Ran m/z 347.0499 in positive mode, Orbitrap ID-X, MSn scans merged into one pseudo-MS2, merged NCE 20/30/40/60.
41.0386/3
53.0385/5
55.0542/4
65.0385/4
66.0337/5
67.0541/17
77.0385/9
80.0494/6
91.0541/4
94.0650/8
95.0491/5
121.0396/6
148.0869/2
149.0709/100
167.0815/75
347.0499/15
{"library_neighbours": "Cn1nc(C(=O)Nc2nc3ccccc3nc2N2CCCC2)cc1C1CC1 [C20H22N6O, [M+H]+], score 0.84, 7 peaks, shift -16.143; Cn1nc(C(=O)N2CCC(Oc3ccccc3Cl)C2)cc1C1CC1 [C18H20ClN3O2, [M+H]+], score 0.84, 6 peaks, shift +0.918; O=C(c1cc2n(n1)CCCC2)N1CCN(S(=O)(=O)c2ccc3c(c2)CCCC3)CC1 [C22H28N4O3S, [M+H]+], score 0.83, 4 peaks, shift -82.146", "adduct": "[M+H]+", "formula": "C15H15BrN4O", "fragments": "149.0709 C8H9N2O+, 121.0396 C6H5N2O+, 91.0541 C7H7+, 77.0385 C6H5+, 53.0385 C4H5+", "groups": "amide; benzene ring; pyrazole; aryl bromide", "smiles": "C1CCc2[nH]nc(C(=O)NN=Cc3ccc(Br)cc3)c2C1"}
